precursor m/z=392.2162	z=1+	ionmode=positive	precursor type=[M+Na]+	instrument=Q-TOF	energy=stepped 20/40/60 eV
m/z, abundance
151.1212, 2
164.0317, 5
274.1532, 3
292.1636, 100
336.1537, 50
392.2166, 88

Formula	C18H31N3O5
Smiles	CC(C)(C)OC(=O)NC1CCCCCC1NC(=O)CCN1CCOC1=O
